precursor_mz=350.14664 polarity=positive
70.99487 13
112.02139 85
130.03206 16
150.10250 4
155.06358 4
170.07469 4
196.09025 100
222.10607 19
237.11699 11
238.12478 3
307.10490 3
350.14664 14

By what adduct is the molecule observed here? [M+H]+
What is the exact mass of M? 349.1395
Which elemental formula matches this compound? C16H23N5S2
Calculated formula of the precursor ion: C16H24N5S2+
Formula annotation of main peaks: 307.10490 C14H19N4S2+; 237.11699 C11H17N4S+; 222.10607 C11H16N3S+; 196.09025 C9H14N3S+; 170.07469 C7H12N3S+; 155.06358 C7H11N2S+; 150.10250 C8H12N3+; 112.02139 C5H6NS+
The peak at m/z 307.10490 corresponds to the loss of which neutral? C2H5N
Elucidated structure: CCc1cc(N2CCN(Cc3csc(C)n3)CC2)nc(SC)n1
Which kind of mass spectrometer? Orbitrap ID-X
Which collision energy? 45% (normalized)
